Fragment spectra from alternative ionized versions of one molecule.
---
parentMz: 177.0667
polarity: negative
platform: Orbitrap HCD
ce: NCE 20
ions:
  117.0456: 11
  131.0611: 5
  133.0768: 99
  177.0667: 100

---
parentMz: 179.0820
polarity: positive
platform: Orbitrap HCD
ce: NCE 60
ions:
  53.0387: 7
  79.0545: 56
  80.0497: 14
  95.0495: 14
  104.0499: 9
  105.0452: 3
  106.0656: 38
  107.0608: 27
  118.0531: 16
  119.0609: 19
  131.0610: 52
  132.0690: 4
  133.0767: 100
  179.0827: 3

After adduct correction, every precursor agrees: 178.0740 from 177.0667 as [M-H]-; 178.0747 from 179.0820 as [M+H]+.
{"formula": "C9H10N2O2", "fragments": "from the [M-H]- precursor, 133.0768 C8H9N2-, 131.0611 C8H7N2-, 117.0456 C7H5N2-", "smiles": "O=C(O)C1CCc2ncncc2C1"}
